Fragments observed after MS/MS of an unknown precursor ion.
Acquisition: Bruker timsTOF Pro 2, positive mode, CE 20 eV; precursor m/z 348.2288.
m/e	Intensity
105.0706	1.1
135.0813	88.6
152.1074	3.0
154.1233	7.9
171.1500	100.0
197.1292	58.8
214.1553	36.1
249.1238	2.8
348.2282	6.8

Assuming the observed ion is [M+H]+, M is 348.2288 - 1.0073 = 347.2215 Da.
10 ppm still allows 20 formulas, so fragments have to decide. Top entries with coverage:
C12H29N9OS -0.2 ppm, 99%
C19H29N3O3 +1.8 ppm, 100%
C13H30N7O2P +4.8 ppm, 100%
C12H26FN9O2 +6.3 ppm, 100%
C15H25N9O +9.6 ppm, 79%
Coverage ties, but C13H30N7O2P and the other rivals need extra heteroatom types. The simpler C19H29N3O3 is right (+1.8 ppm; RDBE 7).
Diagnostic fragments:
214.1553 C10H20N3O2+, loss of C9H10O
197.1292 C10H17N2O2+, loss of C9H13NO
171.1500 C9H19N2O+, loss of C10H11NO2
154.1233 C9H16NO+, loss of C10H14N2O2
135.0813 C9H11O+, loss of C10H19N3O2
Which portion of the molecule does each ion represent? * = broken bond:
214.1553 *NC(=O)NCCC(=O)N1CCCCCC1
197.1292 *C(=O)NCCC(=O)N1CCCCCC1
171.1500 *NCCC(=O)N1CCCCCC1
154.1233 *CCC(=O)N1CCCCCC1
We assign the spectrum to 1-[3-(azepan-1-yl)-3-oxopropyl]-3-[1-(2-methoxyphenyl)ethyl]urea, formula C19H29N3O3, SMILES COc1ccccc1C(C)NC(=O)NCCC(=O)N1CCCCCC1.
Spatial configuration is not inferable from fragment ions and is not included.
